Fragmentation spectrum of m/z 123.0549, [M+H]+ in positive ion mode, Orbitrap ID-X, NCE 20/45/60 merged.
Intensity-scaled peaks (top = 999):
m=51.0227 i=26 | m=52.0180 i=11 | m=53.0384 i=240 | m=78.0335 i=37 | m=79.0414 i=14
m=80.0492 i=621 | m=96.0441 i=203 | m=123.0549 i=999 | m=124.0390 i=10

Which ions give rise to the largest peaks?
80.0492 C5H6N+, 78.0335 C5H4N+
Losses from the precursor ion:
CHNO (isocyanic acid) to 80.0492, CH3NO (formamide (or NH3 + CO)) to 78.0335
What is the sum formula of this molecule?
C6H6N2O
Based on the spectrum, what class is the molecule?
Organoheterocyclic compounds > Pyridines and derivatives > Pyridinecarboxylic acids and derivatives
Does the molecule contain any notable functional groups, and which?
amide; pyridine
Candidate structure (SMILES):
NC(=O)c1cccnc1
Name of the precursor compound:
nicotinamide
Organism(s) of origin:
Homo sapiens, Crocus sativus, Mus musculus, Mallotus japonicus and 2 more
